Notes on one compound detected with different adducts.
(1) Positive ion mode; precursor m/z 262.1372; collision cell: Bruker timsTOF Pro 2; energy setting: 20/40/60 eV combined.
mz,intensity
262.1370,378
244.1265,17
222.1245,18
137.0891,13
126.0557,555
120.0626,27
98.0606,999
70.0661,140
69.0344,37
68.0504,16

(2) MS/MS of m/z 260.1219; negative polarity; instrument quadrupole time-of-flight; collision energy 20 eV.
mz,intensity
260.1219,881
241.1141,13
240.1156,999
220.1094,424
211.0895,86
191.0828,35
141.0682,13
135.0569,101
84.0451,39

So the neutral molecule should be 261.1299 from 262.1372 as [M+H]+; 261.1292 from 260.1219 as [M-H]-.
What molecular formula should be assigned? C11H17F2N3O2. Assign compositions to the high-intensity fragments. from the [M+H]+ precursor, 126.0557 C6H8NO2+; 98.0606 C5H8NO+; 70.0661 C4H8N+; 69.0344 C4H5O+. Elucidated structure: O=C(CN1CCCC1=O)NC1CNCCC1(F)F.
